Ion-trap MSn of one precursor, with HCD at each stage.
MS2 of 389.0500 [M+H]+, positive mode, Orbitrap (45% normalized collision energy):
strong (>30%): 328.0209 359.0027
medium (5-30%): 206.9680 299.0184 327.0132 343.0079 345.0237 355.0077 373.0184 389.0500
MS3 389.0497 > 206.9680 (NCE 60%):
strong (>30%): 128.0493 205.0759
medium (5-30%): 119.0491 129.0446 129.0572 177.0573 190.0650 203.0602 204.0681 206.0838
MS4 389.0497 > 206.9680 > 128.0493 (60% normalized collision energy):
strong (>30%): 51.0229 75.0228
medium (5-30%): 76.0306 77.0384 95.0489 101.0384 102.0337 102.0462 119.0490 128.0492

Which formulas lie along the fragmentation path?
C18H18BrN2O3+ -(C9H12NO3)-> C9H6BrN+ -(Br)-> C9H6N+
{"formula": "C18H17BrN2O3", "name": "SGC-GAK-1", "smiles": "COc1cc(Nc2ccnc3ccc(Br)cc23)cc(OC)c1OC"}
